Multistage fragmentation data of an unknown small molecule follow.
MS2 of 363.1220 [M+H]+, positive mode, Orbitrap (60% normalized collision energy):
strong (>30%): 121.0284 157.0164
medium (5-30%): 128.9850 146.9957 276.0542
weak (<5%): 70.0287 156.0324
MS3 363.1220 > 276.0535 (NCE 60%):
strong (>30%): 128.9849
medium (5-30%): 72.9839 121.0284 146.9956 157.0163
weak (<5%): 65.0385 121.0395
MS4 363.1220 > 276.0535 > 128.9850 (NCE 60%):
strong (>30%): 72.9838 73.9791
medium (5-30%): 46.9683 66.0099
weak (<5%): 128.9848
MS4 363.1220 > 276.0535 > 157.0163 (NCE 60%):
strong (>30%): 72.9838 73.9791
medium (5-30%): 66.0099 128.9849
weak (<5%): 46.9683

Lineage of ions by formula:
C17H20ClN4O3+ -(C4H9NO)-> C13H11ClN3O2+ -(C9H9NO)-> C4H2ClN2O+
C17H20ClN4O3+ -(C4H9NO)-> C13H11ClN3O2+ -(C7H5NO)-> C6H6ClN2O+
Question: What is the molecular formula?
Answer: C17H19ClN4O3
Question: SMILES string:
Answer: C1COCCN1C(=O)c1ccc(NC(=O)c2c(Cl)cnn2CC)cc1
